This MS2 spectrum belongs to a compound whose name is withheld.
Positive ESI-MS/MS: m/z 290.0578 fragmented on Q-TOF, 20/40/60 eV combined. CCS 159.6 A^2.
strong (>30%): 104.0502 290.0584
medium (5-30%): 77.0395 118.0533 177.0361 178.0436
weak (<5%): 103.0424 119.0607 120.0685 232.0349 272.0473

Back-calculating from [M+H]+, 290.0578 - 1.0073 yields a neutral mass of 289.0505 Da.
A 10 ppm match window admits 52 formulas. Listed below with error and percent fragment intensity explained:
C13H8FN3O4 +2.2 ppm, 100%
C11H10F3N3OS +3.0 ppm, 100%
C11H13FNO5P -3.5 ppm, 100%
C9H12F4NO3P +4.9 ppm, 100%
Fragment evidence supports C11H10F3N3OS and C13H8FN3O4 equally; accepted formula C11H10F3N3OS at +3.0 ppm with RDBE 7.
Reading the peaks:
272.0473 C11H9F3N3S+, loss of water (H2O)
178.0436 C8H8N3S+, loss of C3H3F3O
77.0395 C3H6FO+, loss of C8H5F2N3S
On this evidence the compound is 1,1,1-trifluoro-3-[(5-phenyl-4H-1,2,4-triazol-3-yl)sulfanyl]propan-2-ol (C11H10F3N3OS), SMILES OC(CSc1nnc(-c2ccccc2)[nH]1)C(F)(F)F.
